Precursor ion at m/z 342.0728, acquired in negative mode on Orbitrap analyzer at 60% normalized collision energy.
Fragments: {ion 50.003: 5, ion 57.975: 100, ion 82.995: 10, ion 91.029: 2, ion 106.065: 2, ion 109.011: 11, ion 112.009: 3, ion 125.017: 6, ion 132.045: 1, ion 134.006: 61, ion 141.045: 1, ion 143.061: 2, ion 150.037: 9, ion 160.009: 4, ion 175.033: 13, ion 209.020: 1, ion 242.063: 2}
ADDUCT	[M-H]-
NEUTRAL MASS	343.0813
CANDIDATE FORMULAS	C8H14F5N3O6 (-0.6 ppm), C14H13ClF3N5 (-3.2 ppm), C17H17N3OS2 (-3.6 ppm), C11H16F3N3O4S (-3.7 ppm), C10H19Cl2N5O4 (-3.9 ppm); 46 CHNOPSFCl formulas within 5 ppm
FORMULA	C17H17N3OS2
FRAGMENTS	175.033 C9H7N2S-; 150.037 C8H8NS-; 125.017 C5H5N2S-; 82.995 C4H3S-; 57.975 CNS-
SMILES	CC1=C(C(=O)Nc2ccccc2C)C(c2cccs2)NC(=S)N1
NAME	6-methyl-N-(2-methylphenyl)-4-(2-thienyl)-2-thioxo-1,2,3,4-tetrahydro-5-pyrimidinecarboxamide
